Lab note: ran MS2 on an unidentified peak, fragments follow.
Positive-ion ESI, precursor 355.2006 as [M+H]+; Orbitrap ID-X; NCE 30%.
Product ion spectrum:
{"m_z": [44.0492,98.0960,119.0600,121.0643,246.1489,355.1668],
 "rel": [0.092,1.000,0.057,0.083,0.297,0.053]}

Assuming [M+H]+, subtracting the adduct gives 355.2006 - 1.0073 = 354.1933 Da for the neutral.
5 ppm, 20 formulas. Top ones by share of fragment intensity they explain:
C15H27N6O2P 0.0 ppm, 100%
C16H27ClN6O -0.5 ppm, 100%
C14H23FN8O2 +1.5 ppm, 100%
C21H26N2O3 -2.9 ppm, 100%
Candidate C21H26N2O3 preferred (-2.9 ppm, RDBE 10); candidates such as C15H27N6O2P achieve the same coverage only with more heteroatom kinds.
My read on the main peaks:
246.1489 C15H20NO2+, loss of C6H7NO
121.0643 C8H9O+, loss of C13H18N2O2
98.0960 C6H12N+, loss of C15H15NO3
44.0492 C2H6N+, loss of C19H21NO3
Formula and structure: C21H26N2O3; COc1ccccc1CC(=O)N1CCCC(COc2cccc(C)n2)C1
